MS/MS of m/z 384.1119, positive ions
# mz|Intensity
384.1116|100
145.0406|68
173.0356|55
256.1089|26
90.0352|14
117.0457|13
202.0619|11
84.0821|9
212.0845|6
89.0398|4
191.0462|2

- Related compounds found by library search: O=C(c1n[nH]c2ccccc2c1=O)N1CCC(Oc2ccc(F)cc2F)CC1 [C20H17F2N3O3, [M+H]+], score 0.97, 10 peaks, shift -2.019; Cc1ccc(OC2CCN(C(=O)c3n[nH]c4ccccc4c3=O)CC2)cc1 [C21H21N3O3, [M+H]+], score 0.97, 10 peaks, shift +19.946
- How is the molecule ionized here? [M+H]+
- Formula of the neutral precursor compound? C20H18ClN3O3
- Which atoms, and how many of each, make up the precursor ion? C20H19ClN3O3+
- Peak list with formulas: 256.1089 C14H14N3O2+; 212.0845 C11H15ClNO+; 202.0619 C10H8N3O2+; 90.0352 C6H4N+; 84.0821 C5H10N+
- Please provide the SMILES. n1[nH]c2ccccc2c(=O)c1C(=O)N1CCC(Oc2ccccc2Cl)CC1
- Instrument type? Bruker timsTOF Pro 2
- Which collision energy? stepped 20/40/60 eV
- CCS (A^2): 188.6
